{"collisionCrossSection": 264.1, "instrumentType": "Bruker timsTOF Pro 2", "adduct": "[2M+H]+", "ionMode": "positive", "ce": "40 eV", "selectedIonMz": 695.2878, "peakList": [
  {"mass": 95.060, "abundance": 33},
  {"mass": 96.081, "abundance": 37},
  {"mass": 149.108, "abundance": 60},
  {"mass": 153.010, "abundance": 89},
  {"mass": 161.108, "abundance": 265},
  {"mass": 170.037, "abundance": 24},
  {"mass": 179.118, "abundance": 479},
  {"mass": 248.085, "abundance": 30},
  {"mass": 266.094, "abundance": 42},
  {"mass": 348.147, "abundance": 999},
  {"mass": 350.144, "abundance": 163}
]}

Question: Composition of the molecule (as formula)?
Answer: C18H22ClN3O2
Question: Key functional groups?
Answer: amide, alcohol, benzene ring, pyrazole, aryl chloride
Question: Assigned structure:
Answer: Cc1ccc(C(=O)NC(c2cnn(C)c2)C2(CO)CCC2)c(Cl)c1
